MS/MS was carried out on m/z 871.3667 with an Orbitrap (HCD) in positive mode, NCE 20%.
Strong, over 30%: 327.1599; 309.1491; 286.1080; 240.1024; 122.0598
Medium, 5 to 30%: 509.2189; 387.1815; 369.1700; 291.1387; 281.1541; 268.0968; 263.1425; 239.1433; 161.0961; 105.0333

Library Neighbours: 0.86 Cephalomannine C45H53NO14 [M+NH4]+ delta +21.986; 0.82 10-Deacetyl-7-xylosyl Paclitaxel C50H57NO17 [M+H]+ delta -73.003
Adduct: [M+NH4]+
Formula: C47H51NO14
Fragments: 286.1080 C16H16NO4+; 268.0968 C16H14NO3+; 240.1024 C15H14NO2+; 122.0598 C7H8NO+; 105.0333 C7H5O+
Diagnostic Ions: 105.0333 = benzoyl
Class: Diterpenoids
Groups: ester, amide, ketone, alcohol, benzene ring
Smiles: CC(=O)OC1C(=O)C2(C)C(O)CC3OCC3(OC(C)=O)C2C(OC(=O)c2ccccc2)C2(O)CC(OC(=O)C(O)C(NC(=O)c3ccccc3)c3ccccc3)C(C)=C1C2(C)C
Main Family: Taxaceae
